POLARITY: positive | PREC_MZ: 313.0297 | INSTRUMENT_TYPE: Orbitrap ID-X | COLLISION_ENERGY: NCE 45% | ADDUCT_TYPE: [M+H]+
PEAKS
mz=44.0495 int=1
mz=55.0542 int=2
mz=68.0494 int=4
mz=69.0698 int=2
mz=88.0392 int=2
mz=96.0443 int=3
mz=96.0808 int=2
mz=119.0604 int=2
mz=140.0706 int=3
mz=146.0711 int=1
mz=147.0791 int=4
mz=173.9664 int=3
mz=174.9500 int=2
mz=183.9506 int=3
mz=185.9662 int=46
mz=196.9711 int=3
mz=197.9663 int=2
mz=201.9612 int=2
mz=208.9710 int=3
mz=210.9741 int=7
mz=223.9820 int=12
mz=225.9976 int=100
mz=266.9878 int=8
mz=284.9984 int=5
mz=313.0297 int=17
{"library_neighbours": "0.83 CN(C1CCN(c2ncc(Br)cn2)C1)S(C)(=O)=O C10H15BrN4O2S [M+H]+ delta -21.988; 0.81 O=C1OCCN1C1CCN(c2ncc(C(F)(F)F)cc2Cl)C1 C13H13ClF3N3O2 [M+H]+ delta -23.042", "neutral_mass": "312.0222", "formula": "C11H13BrN4O2", "smiles": "O=C1OCCN1C1CCN(c2ncc(Br)cn2)C1", "name": "3-[1-(5-Bromopyrimidin-2-yl)pyrrolidin-3-yl]-1,3-oxazolidin-2-one"}
